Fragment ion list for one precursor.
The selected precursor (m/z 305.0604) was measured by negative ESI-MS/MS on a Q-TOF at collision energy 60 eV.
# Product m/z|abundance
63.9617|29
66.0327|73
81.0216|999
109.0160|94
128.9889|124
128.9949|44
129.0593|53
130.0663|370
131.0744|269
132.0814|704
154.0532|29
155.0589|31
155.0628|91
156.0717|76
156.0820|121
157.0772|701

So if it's [M-H]-, the molecule itself is 305.0604 + 1.0073 = 306.0677 Da.
Mass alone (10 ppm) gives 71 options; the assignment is C14H14N2O4S, error +0.8 ppm, RDBE 9.
Fragment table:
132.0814 C9H10N-, loss of C5H3NO4S
131.0744 C9H9N-, loss of C5H4NO4S
130.0663 C9H8N-, loss of C5H5NO4S
128.9889 C4H3NO2S-, loss of C10H10NO2
109.0160 C5H3NO2-, loss of C9H10NO2S
81.0216 C4H3NO-, loss of C10H10NO3S
Annotated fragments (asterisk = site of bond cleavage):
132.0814 *Nc1ccc2c(c1)CCC2
131.0744 *Nc1ccc2c(c1)CCC2
130.0663 *Nc1ccc2c(c1)CCC2
128.9889 *c1cc(S(*)(=O)=O)c[nH]1
The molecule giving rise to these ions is O=C(O)c1cc(S(=O)(=O)Nc2ccc3c(c2)CCC3)c[nH]1 (C14H14N2O4S).
